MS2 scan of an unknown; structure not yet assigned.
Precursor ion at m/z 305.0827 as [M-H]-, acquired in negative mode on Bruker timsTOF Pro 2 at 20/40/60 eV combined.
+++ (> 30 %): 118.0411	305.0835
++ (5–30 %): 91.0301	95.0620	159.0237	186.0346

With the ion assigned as [M-H]-, the free molecule has mass 305.0827 + 1.0073 = 306.0900.
60 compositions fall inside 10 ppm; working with C12H14N6O2S (+0.3 ppm; RDBE 9).
Top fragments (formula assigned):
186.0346 C6H8N3O2S-, loss of C6H5N3
159.0237 C5H7N2O2S-, loss of C7H6N4
118.0411 C6H4N3-, loss of C6H9N3O2S
95.0620 C5H7N2-, loss of C7H6N4O2S
Structural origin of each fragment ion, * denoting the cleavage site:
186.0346 *CNS(=O)(=O)c1cnn(CC)c1
159.0237 *S(=O)(=O)c1cnn(CC)c1
118.0411 *c1nnc2ccccn12
95.0620 *c1cnn(CC)c1
Output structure CCn1cc(S(=O)(=O)NCc2nnc3ccccn23)cn1, formula C12H14N6O2S.
